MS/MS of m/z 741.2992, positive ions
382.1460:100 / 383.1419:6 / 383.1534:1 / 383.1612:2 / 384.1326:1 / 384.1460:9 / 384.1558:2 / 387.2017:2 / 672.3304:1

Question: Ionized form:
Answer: [2M+Na]+
Question: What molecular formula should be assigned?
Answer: C20H25NO3S
Question: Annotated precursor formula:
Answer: C40H50N2NaO6S2+
Question: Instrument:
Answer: Bruker timsTOF Pro 2
Question: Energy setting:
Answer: 20 eV
Question: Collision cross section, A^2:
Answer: 275.0
